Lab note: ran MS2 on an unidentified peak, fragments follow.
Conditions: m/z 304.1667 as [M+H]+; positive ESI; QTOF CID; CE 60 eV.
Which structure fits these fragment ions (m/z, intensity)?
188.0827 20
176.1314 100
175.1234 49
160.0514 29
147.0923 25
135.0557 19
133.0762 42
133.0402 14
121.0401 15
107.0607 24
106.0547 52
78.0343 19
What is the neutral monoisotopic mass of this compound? 303.1583. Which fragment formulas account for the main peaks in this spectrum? 176.1314 C11H16N2+, 175.1234 C11H15N2+, 106.0547 C6H6N2+. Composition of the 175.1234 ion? C11H15N2+. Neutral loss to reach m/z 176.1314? C5H6NO3. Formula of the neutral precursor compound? C16H21N3O3. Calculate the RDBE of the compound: 8. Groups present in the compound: carboxylic acid; amide; aniline nitrogen; pyridine. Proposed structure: O=C(NC1(C(=O)O)CC1)c1ccc(N2CCCCCC2)nc1.
